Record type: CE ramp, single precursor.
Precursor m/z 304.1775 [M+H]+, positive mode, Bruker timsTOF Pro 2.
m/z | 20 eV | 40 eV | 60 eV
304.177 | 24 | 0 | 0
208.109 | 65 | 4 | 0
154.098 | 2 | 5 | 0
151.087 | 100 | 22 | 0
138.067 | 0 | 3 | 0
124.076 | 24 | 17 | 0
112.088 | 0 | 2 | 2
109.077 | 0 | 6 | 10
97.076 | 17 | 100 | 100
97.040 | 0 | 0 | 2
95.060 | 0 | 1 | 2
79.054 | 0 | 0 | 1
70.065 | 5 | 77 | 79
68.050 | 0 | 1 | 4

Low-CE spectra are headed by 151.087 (C8H11N2O+); high-CE spectra are headed by 97.076 (C5H9N2+).
Which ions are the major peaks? 208.109 C10H14N3O2+, 151.087 C8H11N2O+, 124.076 C7H10NO+, 109.077 C6H9N2+, 97.076 C5H9N2+, 70.065 C4H8N+. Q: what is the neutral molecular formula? C15H21N5O2. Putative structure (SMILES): Cc1cc(C)n(CCC(=O)N2CCCC2c2noc(C)n2)n1.
